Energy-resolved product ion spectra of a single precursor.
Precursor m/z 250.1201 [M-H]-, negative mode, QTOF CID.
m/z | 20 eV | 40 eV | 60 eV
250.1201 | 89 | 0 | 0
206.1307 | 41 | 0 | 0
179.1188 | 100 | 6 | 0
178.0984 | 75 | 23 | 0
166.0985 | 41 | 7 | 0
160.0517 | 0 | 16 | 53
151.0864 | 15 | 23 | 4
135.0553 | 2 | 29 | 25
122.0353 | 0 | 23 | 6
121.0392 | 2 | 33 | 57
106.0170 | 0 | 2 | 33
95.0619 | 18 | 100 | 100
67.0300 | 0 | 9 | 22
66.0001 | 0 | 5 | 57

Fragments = 206.1307 C11H16N3O-, 178.0984 C9H12N3O-, 166.0985 C8H12N3O-, 160.0517 C8H6N3O-, 151.0864 C8H11N2O-, 135.0553 C7H7N2O-, 121.0392 C6H5N2O-, 106.0170 C5H2N2O-
Formula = C12H17N3O3
Smiles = CCn1cc(C(=O)N(C2CC2)C(C)C(=O)O)cn1
Name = 2-[N-cyclopropyl-1-(1-ethyl-1H-pyrazol-4-yl)formamido]propanoic acid
